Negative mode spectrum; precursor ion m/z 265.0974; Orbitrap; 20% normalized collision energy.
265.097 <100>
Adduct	[M-H]-
Formula	C16H14N2O2
